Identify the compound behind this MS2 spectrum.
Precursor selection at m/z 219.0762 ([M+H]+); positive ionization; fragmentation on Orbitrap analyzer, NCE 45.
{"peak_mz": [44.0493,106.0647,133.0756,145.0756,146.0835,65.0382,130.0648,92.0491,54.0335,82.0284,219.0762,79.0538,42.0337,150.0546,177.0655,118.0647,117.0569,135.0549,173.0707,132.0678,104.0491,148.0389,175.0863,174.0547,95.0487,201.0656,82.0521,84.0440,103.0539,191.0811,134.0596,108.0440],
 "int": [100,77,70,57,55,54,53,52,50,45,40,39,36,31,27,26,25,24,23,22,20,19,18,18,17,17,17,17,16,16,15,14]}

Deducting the [M+H]+ adduct from the precursor gives 219.0762 - 1.0073 = 218.0689 Da.
Formula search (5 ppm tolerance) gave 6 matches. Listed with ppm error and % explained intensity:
C9H12F2N2S 0.0 ppm, 62%
C11H10N2O3 -1.0 ppm, 100%
C6H11ClN6O +2.9 ppm, 44%
C6H10F4N2O2 +5.0 ppm, 13%
Since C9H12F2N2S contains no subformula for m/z 82.0284, and C11H10N2O3 yields C4H4NO+, the latter is preferred.
Looks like C11H10N2O3 is the answer: fragments fit, -1.0 ppm, RDBE 8.
Product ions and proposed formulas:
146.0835 C9H10N2+, loss of C2HO3
145.0756 C9H9N2+, loss of C2H2O3
133.0756 C8H9N2+, loss of C3H2O3
130.0648 C9H8N+, loss of C2H3NO3
106.0647 C7H8N+, loss of C4H3NO3
92.0491 C6H6N+, loss of C5H5NO3
44.0493 C2H6N+, loss of C9H5NO3
Final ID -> CC1=NN(c2ccc(C(=O)O)cc2)C(=O)C1 | C11H10N2O3
